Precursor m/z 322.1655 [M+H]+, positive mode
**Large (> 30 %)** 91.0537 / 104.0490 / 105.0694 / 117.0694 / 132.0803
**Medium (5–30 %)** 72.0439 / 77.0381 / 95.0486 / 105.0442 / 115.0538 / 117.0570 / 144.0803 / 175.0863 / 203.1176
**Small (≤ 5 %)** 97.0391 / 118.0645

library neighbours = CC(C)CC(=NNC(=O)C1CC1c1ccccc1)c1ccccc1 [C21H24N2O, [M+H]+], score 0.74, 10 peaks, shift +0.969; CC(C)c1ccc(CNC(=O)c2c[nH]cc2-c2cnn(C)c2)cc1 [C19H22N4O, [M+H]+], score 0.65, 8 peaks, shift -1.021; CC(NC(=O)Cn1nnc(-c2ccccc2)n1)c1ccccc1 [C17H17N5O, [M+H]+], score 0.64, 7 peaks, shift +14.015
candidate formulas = C13H19F4N5 (+1.8 ppm), C10H20F5N5O (-1.8 ppm), C17H23NO5 (+1.9 ppm), C18H19N5O (-2.3 ppm), C12H24ClN5O3 (+4.5 ppm); 12 CHNOPSFCl formulas within 5 ppm
formula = C18H19N5O
fragments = 203.1176 C12H15N2O+; 175.0863 C10H11N2O+; 132.0803 C9H10N+; 117.0694 C9H9+; 115.0538 C9H7+; 105.0442 C6H5N2+; 104.0490 C7H6N+; 72.0439 C3H6NO+
smiles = CCC(=NNC(=O)CCn1nnc2ccccc21)c1ccccc1
instrument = Orbitrap ID-X
collision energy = 60% (normalized)
